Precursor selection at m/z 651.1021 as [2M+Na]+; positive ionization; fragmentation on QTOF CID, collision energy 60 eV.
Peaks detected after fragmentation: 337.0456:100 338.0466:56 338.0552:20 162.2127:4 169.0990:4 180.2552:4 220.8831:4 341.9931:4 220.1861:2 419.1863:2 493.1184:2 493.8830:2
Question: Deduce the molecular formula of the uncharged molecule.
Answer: C13H15FN2O2S2
Question: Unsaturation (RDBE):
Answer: 7
Question: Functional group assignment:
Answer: sulfonamide; benzene ring; thiazole; aryl fluoride
Question: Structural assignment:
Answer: c1c(S(=O)(=O)N(C)Cc2cscn2)cc(C)c(F)c1C
